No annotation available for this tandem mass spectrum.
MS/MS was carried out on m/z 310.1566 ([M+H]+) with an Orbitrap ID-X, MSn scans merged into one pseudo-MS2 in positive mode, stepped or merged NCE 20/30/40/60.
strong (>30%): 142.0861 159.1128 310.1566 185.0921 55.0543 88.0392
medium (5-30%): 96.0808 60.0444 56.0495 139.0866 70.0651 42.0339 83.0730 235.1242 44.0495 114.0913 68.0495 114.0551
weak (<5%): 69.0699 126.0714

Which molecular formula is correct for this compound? C15H20FN3O3. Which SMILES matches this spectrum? Cc1cc(F)cc(NC(=O)NC2CCN(CC(=O)O)CC2)c1.
